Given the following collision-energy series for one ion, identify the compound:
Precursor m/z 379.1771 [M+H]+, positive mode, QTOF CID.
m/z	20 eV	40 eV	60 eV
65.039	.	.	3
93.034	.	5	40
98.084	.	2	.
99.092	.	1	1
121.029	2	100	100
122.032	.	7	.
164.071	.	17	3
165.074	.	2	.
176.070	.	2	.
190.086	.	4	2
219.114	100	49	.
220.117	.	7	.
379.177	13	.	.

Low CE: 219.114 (C12H15N2O2+) most intense. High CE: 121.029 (C7H5O2+) most intense.
{"formula": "C21H22N4O3", "name": "3-(4-{[5-(2-methylphenyl)-1,3,4-oxadiazol-2-yl]methyl}piperazine-1-carbonyl)phenol", "smiles": "Cc1ccccc1-c1nnc(CN2CCN(C(=O)c3cccc(O)c3)CC2)o1"}
